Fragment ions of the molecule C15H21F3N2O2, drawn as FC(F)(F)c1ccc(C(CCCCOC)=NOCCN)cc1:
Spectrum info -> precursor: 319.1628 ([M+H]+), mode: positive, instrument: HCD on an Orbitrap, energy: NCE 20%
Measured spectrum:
71.0490  100 = C4H7O+, 87.0803  12 = C5H11O+, 200.0686  6 = C10H9F3N+, 45.0335  5 = C2H5O+, 226.0846  4 = C12H11F3N+, 62.0599  4 = C2H8NO+, 228.1001  3 = C12H13F3N+
